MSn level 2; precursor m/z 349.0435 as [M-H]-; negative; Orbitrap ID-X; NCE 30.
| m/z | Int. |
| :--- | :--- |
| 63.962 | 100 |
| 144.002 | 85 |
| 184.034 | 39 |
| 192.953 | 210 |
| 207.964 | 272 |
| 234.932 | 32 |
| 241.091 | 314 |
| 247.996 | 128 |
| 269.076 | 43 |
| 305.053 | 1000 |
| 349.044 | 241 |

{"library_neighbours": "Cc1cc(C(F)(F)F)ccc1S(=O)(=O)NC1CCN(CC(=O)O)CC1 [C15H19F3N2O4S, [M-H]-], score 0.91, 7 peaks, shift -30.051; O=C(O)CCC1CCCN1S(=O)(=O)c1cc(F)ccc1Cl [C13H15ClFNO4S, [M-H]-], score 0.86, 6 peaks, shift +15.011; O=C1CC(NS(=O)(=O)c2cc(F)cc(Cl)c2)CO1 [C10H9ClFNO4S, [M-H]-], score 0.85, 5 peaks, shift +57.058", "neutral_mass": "350.0503", "formula": "C13H16ClFN2O4S", "fragments": "305.053 C12H15ClFN2O2S-; 247.996 C9H8ClFNO2S-; 207.964 C6H4ClFNO2S-; 192.953 C6H3ClFO2S-; 63.962 O2S-", "smiles": "O=C(O)CN1CCC(NS(=O)(=O)c2cc(F)cc(Cl)c2)CC1"}
